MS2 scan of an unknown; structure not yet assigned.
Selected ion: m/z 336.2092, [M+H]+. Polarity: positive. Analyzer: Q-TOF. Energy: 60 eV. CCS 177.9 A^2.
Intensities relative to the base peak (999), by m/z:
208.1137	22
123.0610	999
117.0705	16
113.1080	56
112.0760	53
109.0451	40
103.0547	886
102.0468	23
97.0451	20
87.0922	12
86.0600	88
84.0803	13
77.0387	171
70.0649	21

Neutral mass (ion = [M+H]+): 336.2092 - 1.0073 = 335.2019 Da.
21 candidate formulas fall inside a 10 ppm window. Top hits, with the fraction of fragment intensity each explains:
C18H26FN3O2 +3.0 ppm, 100%
C11H23F2N9O +7.6 ppm, 63%
C13H24F3N7 -7.8 ppm, 61%
C23H26FN -9.0 ppm, 91%
C18H26FN3O2 accounts for m/z 86.0600 as C4H8NO+, something the runner-up C23H26FN cannot do.
Since C18H26FN3O2 explains more fragment intensity than any rival, it was chosen (+3.0 ppm, RDBE 7).
Interpreting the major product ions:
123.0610 C8H8F+, loss of C10H19N3O2
113.1080 C6H13N2+, loss of C12H14FNO2
103.0547 C8H7+, loss of C10H20FN3O2
86.0600 C4H8NO+, loss of C14H19FN2O
77.0387 C6H5+, loss of C12H22FN3O2; phenyl
Substructure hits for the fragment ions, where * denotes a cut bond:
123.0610 *C(C)c1ccccc1F
113.1080 *CCN1CCN(*)CC1
103.0547 *c1ccccc1C(*)C
77.0387 *c1ccccc1*
Identified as N-[2-(4-acetylpiperazin-1-yl)ethyl]-3-(2-fluorophenyl)butanamide (C18H26FN3O2); SMILES: CC(=O)N1CCN(CCNC(=O)CC(C)c2ccccc2F)CC1
